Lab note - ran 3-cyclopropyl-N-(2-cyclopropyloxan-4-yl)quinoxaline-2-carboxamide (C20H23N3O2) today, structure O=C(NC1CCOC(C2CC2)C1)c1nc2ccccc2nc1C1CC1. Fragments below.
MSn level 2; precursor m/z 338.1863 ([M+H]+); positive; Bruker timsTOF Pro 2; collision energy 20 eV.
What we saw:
strong (>30%): 270.124 [C15H16N3O2+] 338.187 [C20H24N3O2+]
medium (5-30%): 79.054 [C6H7+] 81.070 [C6H9+] 107.086 [C8H11+] 125.097 [C8H13O+] 169.076 [C11H9N2+] 197.072 [C12H9N2O+] 214.098 [C12H12N3O+] 240.114 [C14H14N3O+] 252.113 [C15H14N3O+]
weak (<5%): 91.054 [C7H7+] 95.086 [C7H11+] 123.081 [C8H11O+] 171.093 [C11H11N2+] 215.082
